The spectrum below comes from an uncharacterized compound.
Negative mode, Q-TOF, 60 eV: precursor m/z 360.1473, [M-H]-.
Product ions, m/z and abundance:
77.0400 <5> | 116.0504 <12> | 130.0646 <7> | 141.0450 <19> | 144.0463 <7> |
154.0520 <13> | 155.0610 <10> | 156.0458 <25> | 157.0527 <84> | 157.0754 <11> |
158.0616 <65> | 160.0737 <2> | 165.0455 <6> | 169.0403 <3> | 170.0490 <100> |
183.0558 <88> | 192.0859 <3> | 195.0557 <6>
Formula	C20H19N5O2
Groups	amide, lactam, nitrile, benzene ring, pyrrolidine, alkyne
Smiles	C#CCCC1(CCC(=O)N2CC(C#N)C3(C2)C(=O)Nc2ccccc23)N=N1
